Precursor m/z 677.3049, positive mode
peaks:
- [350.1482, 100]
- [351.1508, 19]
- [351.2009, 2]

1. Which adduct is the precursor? [2M+Na]+
2. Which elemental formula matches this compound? C18H21N3O3
3. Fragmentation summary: 350.1482 C18H21N3NaO3+
4. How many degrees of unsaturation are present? 10
5. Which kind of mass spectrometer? Bruker timsTOF Pro 2
6. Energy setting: 20 eV
7. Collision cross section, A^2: 265.5
